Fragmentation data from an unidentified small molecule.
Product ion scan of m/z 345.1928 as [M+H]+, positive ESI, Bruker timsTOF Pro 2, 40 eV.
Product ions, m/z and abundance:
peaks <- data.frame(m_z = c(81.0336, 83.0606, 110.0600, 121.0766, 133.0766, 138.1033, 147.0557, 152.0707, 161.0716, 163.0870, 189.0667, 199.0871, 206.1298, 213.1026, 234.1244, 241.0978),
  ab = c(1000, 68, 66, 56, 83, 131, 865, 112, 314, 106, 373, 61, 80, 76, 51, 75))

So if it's [M+H]+, the molecule itself is 345.1928 - 1.0073 = 344.1855 Da.
Candidates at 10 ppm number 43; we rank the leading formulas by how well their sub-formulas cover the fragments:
C18H24N4O3 +2.0 ppm, 100%
C11H24N10OS 0.0 ppm, 93%
C11H21FN10O2 +6.5 ppm, 89%
C12H25N8O2P +5.0 ppm, 88%
Going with C18H24N4O3 here - most fragments fit it, +2.0 ppm off, RDBE 9.
Consistent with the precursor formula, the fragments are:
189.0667 C10H9N2O2+, loss of C8H16N2O
163.0870 C9H11N2O+, loss of C9H14N2O2
161.0716 C9H9N2O+, loss of C9H16N2O2
152.0707 C8H10NO2+, loss of C10H15N3O
147.0557 C8H7N2O+, loss of C10H18N2O2
138.1033 C7H12N3+, loss of C11H13NO3
81.0336 C5H5O+, loss of C13H20N4O2
Formula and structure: C18H24N4O3; C1CC(C(=O)N(C)Cc2ccco2)C(c2ccnn2C)N(CC)C1=O
